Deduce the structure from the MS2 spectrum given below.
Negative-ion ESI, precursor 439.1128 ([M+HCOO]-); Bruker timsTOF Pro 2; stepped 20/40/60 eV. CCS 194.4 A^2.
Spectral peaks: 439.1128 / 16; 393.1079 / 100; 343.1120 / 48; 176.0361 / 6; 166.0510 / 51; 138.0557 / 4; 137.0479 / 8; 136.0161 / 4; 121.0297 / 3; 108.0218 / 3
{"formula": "C19H17F3N2O4", "smiles": "O=C(NCc1cc2c(cc1OC(F)F)OCO2)NC1CCc2cc(F)ccc21", "name": "3-{[6-(difluoromethoxy)-1,3-dioxaindan-5-yl]methyl}-1-(5-fluoro-2,3-dihydro-1H-inden-1-yl)urea"}
